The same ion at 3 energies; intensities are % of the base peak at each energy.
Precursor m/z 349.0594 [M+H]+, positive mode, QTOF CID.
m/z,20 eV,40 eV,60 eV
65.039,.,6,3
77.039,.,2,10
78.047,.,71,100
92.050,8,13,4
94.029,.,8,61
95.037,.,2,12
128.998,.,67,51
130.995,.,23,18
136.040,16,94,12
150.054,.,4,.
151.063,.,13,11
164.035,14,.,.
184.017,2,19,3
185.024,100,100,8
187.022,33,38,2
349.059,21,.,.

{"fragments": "184.017 C8H7ClNO2+, 164.035 C8H6NO3+, 136.040 C7H6NO2+, 128.998 C8HO2+, 94.029 C5H4NO+, 92.050 C6H6N+, 78.047 C6H6+", "formula": "C16H13ClN2O5", "smiles": "O=C(Cc1ccccc1[N+](=O)[O-])Nc1cc2c(cc1Cl)OCCO2"}
